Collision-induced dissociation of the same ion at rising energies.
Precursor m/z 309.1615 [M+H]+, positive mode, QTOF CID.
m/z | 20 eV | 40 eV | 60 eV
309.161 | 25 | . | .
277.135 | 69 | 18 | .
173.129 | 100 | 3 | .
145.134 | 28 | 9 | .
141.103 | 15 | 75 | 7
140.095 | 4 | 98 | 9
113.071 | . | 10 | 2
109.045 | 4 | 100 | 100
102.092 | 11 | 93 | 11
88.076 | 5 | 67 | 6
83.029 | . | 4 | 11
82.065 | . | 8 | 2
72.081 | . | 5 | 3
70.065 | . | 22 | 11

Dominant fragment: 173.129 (C8H17N2O2+) at low energy, 109.045 (C7H6F+) at high energy.
- Assign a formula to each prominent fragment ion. 277.135 C15H18FN2O2+; 173.129 C8H17N2O2+; 145.134 C7H17N2O+; 141.103 C7H13N2O+; 140.095 C7H12N2O+; 113.071 C5H9N2O+; 109.045 C7H6F+; 102.092 C5H12NO+
- Deduce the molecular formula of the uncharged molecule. C16H21FN2O3
- Predicted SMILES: C(CN1CCCN(C(=O)Cc2ccc(F)cc2)CC1=O)OC
